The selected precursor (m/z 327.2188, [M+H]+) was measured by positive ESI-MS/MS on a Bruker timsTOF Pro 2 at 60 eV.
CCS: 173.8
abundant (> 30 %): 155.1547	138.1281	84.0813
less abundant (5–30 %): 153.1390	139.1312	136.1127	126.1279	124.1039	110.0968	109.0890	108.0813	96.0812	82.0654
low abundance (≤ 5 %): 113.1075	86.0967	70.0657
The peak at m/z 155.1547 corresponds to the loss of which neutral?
C10H8N2O
Write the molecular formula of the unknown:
C19H26N4O
Anyone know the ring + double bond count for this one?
9
Proposed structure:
CCC1CN2CCCC2CN1C(=O)NCCc1cccc(C#N)c1
Name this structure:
N-[2-(3-cyanophenyl)ethyl]-3-ethyl-octahydropyrrolo[1,2-a]pyrazine-2-carboxamide
